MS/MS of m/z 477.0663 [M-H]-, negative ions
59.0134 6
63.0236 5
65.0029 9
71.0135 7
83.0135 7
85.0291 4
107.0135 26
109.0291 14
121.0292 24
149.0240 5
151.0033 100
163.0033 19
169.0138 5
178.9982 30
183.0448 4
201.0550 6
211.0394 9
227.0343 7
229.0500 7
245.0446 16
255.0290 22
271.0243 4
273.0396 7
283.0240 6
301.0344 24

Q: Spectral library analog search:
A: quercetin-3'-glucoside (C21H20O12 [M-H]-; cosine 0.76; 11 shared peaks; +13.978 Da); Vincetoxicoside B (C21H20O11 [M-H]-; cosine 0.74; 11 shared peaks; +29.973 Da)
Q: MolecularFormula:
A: C21H18O13
Q: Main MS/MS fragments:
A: 301.0344 C15H9O7-, 151.0033 C7H3O4-, 107.0135 C6H3O2-
Q: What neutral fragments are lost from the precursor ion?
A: C6H8O6 (an anhydro-hexuronic acid) to 301.0344
Q: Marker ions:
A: 151.0033 = flavonoid A-ring RDA ion (1,3A-), 59.0134 = acetate or sugar cross-ring ion
Q: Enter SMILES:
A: O(c1c(-c2ccc(O)c(O)c2)oc2cc(O)cc(O)c2c1=O)C1OC(C(=O)O)C(O)C(O)C1O
Q: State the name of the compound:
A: quercetin 3-O-glucuronide
Q: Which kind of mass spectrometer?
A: Orbitrap ID-X
Q: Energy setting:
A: NCE 60%
